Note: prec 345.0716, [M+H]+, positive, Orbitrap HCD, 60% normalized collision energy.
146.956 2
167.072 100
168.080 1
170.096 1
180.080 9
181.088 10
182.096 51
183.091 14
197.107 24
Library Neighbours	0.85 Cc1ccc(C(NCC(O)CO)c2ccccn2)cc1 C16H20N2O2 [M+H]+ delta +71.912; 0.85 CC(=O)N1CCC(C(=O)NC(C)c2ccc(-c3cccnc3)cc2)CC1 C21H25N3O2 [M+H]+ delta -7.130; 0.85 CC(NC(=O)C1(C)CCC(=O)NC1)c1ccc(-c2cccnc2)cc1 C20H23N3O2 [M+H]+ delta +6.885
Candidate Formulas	C11H18ClF5O2S (+2.0 ppm), C17H16N2O2S2 (-2.9 ppm), C9H18ClFN6OS2 (-3.7 ppm); 61 CHNOPSFCl formulas within 5 ppm
Formula	C17H16N2O2S2
Smiles	Cc1cccc(-c2ncccc2CNS(=O)(=O)c2cccs2)c1
Name	N-{[2-(3-METHYLPHENYL)PYRIDIN-3-YL]METHYL}THIOPHENE-2-SULFONAMIDE
